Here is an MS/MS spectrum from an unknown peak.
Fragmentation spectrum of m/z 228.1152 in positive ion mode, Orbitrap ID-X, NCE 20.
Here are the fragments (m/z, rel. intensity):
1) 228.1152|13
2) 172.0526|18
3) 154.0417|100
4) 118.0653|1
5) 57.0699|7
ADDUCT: [M+H]+
NEUTRAL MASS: 227.1077
PRECURSOR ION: C12H19ClNO+
FRAGMENTS: 172.0526 C8H11ClNO+, 154.0417 C8H9ClN+, 57.0699 C4H9+
NEUTRAL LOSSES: C4H8 (butene) to 172.0526
DIAGNOSTIC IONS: 57.0699 = butyl cation
FORMULA: C12H18ClNO
RDBE: 4
CLASS: Halobenzenes
GROUPS: alcohol, secondary amine, benzene ring, aryl chloride
SMILES: CC(C)(C)NCC(O)c1ccccc1Cl
